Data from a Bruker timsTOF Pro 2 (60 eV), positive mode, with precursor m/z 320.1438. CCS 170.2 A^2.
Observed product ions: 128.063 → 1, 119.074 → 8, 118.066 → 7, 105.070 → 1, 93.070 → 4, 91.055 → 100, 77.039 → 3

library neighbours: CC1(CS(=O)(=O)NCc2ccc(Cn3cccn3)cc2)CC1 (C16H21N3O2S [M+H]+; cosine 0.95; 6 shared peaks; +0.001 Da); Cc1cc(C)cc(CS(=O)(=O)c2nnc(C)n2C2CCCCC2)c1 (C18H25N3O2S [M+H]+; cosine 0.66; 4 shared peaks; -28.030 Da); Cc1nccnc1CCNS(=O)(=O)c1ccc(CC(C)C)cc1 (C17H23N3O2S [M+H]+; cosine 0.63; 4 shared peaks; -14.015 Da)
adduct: [M+H]+
formula: C16H21N3O2S
precursor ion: C16H22N3O2S+
fragments: 119.074 C8H9N+; 118.066 C8H8N+; 91.055 C7H7+
name: 1-methyl-N-({4-[(1H-pyrazol-1-yl)methyl]phenyl}methyl)cyclobutane-1-sulfonamide
smiles: CC1(S(=O)(=O)NCc2ccc(Cn3cccn3)cc2)CCC1
